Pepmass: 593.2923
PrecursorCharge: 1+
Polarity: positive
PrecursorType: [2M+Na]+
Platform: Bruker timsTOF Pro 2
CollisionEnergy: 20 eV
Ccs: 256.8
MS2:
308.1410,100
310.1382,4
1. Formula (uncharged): C13H23N3O2S
